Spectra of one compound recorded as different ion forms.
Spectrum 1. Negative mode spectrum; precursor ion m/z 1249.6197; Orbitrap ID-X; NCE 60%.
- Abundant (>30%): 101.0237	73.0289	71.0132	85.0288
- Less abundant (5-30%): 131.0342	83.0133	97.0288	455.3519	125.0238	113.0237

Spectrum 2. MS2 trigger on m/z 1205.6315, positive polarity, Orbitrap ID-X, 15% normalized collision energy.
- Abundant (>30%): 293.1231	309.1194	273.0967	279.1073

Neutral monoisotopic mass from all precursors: 1204.6215 from 1249.6197 as [M+HCOO]-, 1204.6242 from 1205.6315 as [M+H]+.
Question: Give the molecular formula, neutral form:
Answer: C59H96O25
Question: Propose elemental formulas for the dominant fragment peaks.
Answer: from the [M+HCOO]- precursor, 131.0342 C5H7O4-, 101.0237 C4H5O3-, 85.0288 C4H5O2-, 73.0289 C3H5O2-, 71.0132 C3H3O2-
Question: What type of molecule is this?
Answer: Prenol lipids
Question: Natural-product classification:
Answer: Terpenoids / Triterpenoids
Question: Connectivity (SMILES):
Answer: CC1OC(OC2C(CO)OC(OCC3OC(OC(=O)C45CCC(C)(C)CC4C4=CCC6C7(C)CCC(OC8OCC(O)C(O)C8OC8OC(C)C(O)C(O)C8O)C(C)(C)C7CCC6(C)C4(C)CC5)C(O)C(O)C3O)C(O)C2O)C(O)C(O)C1O
Question: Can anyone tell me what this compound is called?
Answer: Hederasaponin B
Question: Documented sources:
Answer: Hedera helix, Eleutherococcus senticosus and 13 more
